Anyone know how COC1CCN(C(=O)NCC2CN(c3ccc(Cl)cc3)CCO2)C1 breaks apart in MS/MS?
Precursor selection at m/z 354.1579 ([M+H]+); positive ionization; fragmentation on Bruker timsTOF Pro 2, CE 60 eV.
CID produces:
{100.0399, 100%}[C4H6NO2+] {208.0530, 45%}[C11H11ClNO+] {138.0109, 45%}[C7H5ClN+] {140.0263, 40%}[C7H7ClN+] {70.0295, 23%}[C3H4NO+] {118.0653, 18%}[C8H8N+] {130.0654, 17%}[C9H8N+] {154.0422, 17%}[C8H9ClN+]
Ion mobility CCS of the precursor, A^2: 182.2
